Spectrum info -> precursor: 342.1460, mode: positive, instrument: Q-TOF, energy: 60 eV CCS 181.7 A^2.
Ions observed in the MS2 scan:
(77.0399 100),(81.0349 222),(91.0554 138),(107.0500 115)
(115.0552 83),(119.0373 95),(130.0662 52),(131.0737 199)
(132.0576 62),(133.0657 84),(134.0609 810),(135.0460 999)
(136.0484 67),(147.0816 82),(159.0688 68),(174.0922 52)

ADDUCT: [M+H]+
FORMULA: C18H19N3O4
SMILES: COc1ccc(-c2nc(CCNC(=O)NCc3ccco3)co2)cc1
